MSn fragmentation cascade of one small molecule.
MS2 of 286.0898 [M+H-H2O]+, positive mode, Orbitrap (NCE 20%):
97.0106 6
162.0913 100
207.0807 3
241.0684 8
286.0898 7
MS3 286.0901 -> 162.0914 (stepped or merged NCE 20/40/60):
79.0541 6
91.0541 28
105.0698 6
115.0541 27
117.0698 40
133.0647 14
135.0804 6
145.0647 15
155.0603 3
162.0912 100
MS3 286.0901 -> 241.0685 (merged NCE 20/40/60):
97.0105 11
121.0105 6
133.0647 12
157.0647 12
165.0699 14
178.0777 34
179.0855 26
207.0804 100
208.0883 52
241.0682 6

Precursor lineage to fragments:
C16H16NO2S+ -(C6H4OS)-> C10H12NO+
C16H16NO2S+ -(CH3NO)-> C15H13OS+
Which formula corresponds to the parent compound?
C16H17NO3S
Report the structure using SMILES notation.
O=C(Cc1ccsc1)NCC(O)c1ccc2c(c1)CCO2
